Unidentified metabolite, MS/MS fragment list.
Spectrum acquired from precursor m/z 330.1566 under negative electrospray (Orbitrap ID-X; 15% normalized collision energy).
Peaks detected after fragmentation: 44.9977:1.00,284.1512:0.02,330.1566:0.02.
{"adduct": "[M+HCOO]-", "neutral_mass": "285.1590", "precursor_ion": "C16H20N5O3-", "formula": "C15H19N5O", "rdbe": "9", "groups": "nitrile, urea, pyridine, piperidine", "smiles": "N#Cc1ccc(N2CCC(NC(=O)NC3CC3)CC2)nc1"}
